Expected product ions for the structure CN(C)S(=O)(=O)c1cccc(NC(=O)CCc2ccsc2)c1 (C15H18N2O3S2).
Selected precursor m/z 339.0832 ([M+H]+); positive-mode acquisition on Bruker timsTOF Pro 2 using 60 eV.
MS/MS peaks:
>30%: m/z 97.0109 [C5H5S+] 111.0267 [C6H7S+] 115.0547 168.0809
5-30%: m/z 92.0494 [C6H6N+] 143.0737 154.0662 169.0885
CCS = 175.2
